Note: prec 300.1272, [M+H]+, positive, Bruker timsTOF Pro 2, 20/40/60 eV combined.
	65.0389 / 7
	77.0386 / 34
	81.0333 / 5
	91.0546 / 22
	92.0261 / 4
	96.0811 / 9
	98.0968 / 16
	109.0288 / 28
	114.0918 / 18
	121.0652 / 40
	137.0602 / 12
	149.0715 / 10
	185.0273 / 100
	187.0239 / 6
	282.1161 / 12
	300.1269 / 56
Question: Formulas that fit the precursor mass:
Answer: C14H21NO4S (+2.7 ppm), C17H18ClN3 (+3.3 ppm), C12H23F2NOS2 (+3.4 ppm); 27 CHNOPSFCl formulas within 10 ppm
Question: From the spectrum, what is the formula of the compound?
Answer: C14H21NO4S
Question: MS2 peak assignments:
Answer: 185.0273 C8H9O3S+, 121.0652 C8H9O+, 114.0918 C6H12NO+, 91.0546 C7H7+, 77.0386 C6H5+
Question: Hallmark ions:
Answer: 77.0386 = phenyl
Question: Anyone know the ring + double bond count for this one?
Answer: 5
Question: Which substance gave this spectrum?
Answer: [(3S,4S)-1-(4-ethoxybenzenesulfonyl)-4-methylpyrrolidin-3-yl]methanol
Question: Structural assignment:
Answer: CCOc1ccc(S(=O)(=O)N2CC(C)C(CO)C2)cc1
